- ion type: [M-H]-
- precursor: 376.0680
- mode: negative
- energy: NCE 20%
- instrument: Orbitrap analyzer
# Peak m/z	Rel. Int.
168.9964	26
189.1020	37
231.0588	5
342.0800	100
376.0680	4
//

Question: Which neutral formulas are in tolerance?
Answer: C15H17F2NO6S (+2.2 ppm), C18H17ClFN3OS (-3.2 ppm), C8H21Cl2N9S2 (+3.8 ppm); 73 CHNOPSFCl formulas within 5 ppm
Question: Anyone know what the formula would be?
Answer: C18H17ClFN3OS
Question: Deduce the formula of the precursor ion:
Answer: C18H16ClFN3OS-
Question: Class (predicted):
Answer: Halobenzenes
Question: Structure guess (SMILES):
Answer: Cc1ccc(C2CC2C(=O)NNC(=S)Nc2ccc(F)c(Cl)c2)cc1
